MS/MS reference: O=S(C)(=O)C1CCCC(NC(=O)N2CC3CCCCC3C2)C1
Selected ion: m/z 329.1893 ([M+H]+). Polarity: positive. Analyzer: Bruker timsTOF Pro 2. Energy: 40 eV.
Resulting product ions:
67.054 | 0.174 C5H7+
79.054 | 0.028 C6H7+
81.070 | 0.127 C6H9+
83.085 | 0.065 C6H11+
95.086 | 0.149 C7H11+
107.086 | 0.092 C8H11+
108.085 | 0.028
109.065 | 0.023 C7H9O+
109.102 | 0.789 C8H13+
123.081 | 0.043 C8H11O+
124.113 | 0.054 C8H14N+
126.128 | 0.466 C8H16N+
152.108 | 1.000 C9H14NO+
169.134 | 0.186 C9H17N2O+
249.197 | 0.224 C15H25N2O+
329.190 | 0.041 C16H29N2O3S+
Ion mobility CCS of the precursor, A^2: 176.2
